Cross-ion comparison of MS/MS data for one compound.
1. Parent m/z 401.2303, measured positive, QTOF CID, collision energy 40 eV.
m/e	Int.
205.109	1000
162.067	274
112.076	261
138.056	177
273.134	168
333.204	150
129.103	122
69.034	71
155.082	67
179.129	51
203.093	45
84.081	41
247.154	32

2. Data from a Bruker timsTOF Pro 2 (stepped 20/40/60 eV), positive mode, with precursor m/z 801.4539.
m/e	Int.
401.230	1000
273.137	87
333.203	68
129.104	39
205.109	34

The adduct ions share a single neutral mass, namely 400.2230 from 401.2303 as [M+H]+, 400.2233 from 801.4539 as [2M+H]+.
formula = C20H28N6O3
fragments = from the [M+H]+ precursor, 273.134 C14H17N4O2+; 205.109 C10H13N4O+; 162.067 C8H8N3O+; 138.056 C7H8NO2+; 112.076 C6H10NO+
smiles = CC1CN(C(=O)Nc2ccc(N3CCN(C(=O)C4CC4)CC3)nc2)CC1C(N)=O
